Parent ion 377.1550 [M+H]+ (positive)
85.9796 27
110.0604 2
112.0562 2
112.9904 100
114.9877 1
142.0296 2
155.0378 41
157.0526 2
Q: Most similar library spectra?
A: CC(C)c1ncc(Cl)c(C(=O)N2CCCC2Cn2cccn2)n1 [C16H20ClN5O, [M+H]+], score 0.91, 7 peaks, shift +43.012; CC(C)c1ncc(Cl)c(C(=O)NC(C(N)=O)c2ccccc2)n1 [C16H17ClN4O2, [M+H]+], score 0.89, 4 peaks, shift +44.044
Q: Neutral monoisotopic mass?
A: 376.1466
Q: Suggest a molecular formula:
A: C19H22ClFN4O
Q: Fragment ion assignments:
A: 112.9904 C4H2ClN2+
Q: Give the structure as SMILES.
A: CC(C)c1ncc(Cl)c(C(=O)N2CCC(Nc3ccc(F)cc3)CC2)n1
Q: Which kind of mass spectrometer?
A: Bruker timsTOF Pro 2
Q: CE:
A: 60 eV
Q: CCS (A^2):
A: 182.3
